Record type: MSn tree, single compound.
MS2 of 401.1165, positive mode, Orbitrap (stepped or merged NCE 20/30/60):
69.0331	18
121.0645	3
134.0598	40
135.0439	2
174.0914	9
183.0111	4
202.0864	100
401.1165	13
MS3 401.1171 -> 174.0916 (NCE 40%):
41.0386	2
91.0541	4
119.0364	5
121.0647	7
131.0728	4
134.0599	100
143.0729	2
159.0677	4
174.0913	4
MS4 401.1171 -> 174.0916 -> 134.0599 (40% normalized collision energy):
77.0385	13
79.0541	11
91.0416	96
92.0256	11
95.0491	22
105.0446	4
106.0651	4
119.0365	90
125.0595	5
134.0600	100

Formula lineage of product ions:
C20H21N2O5S+ -(C9H9NO4S)-> C11H12NO+ -(C3H4)-> C8H8NO+
Adduct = [M+H]+
Formula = C20H20N2O5S
Smiles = COc1ccc(-c2nc(CCNC(=O)c3cccc(S(C)(=O)=O)c3)co2)cc1
